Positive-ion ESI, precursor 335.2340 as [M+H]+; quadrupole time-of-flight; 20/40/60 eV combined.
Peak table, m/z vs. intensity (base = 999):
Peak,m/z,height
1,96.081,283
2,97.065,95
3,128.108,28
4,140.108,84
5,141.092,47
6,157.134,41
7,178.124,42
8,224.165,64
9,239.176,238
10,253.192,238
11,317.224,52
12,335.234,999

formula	C19H30N2O3
groups	amide, piperidine, morpholine
name	rac-1-{4-[(1R,2R)-2-ethylcyclopropanecarbonyl]-1-oxa-4,9-diazaspiro[5.5]undecan-9-yl}pent-4-en-1-one
smiles	C1CC2(CCN1C(=O)CCC=C)CN(C(=O)C1CC1CC)CCO2
